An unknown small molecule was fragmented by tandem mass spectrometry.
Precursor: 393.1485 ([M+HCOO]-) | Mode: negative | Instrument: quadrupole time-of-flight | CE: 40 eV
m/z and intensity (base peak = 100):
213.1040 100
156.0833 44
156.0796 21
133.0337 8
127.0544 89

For [M+HCOO]- the neutral molecule weighs 393.1485 - 44.9982 = 348.1503.
Mass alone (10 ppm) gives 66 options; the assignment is C18H24N2O3S, error -1.3 ppm, RDBE 8.
Top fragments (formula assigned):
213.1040 C13H13N2O-, loss of C6H12O4S
156.0833 C11H10N-, loss of C8H15NO5S
133.0337 C5H9O2S-, loss of C14H16N2O3
Candidate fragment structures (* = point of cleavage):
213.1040 *N(C)C(=O)NCc1cccc2ccccc12
156.0833 *NCc1cccc2ccccc12
133.0337 *C(C)CS(=O)(=O)CC
All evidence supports C18H24N2O3S with the connectivity c1ccc2c(CNC(=O)N(C)C(C)CS(=O)(=O)CC)cccc2c1.
